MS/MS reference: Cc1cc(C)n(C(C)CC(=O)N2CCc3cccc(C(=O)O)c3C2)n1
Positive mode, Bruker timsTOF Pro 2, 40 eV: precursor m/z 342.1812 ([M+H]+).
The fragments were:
{"data": [[69.034, 7.3, "C4H5O+"], [97.077, 43.9, "C5H9N2+"], [117.070, 3.3, "C9H9+"], [123.092, 12.2, "C7H11N2+"], [142.066, 5.3, "C10H8N+"], [160.076, 100.0, "C10H10NO+"], [165.103, 22.8, "C9H13N2O+"], [204.066, 12.8, "C11H10NO3+"]]}
